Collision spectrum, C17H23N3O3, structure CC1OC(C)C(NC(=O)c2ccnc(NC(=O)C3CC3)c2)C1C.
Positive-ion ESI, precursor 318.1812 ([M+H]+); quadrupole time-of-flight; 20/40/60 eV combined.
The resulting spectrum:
strong (>30%): 318.182 [C17H24N3O3+]
medium (5-30%): 300.171 [C17H22N3O2+] 262.120 [C13H16N3O3+] 250.156 [C13H20N3O2+] 244.109 [C13H14N3O2+] 206.093 [C10H12N3O2+] 194.094 [C9H12N3O2+] 189.067 [C10H9N2O2+] 138.067 [C6H8N3O+] 121.041 [C6H5N2O+]
weak (<5%): 274.155 [C15H20N3O2+] 206.130 [C11H16N3O+] 188.083 [C10H10N3O+] 176.083 [C9H10N3O+] 162.070 161.072 [C9H9N2O+] 97.066 [C6H9O+] 95.061 [C5H7N2+] 94.053 [C5H6N2+]
CCS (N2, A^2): 187.6
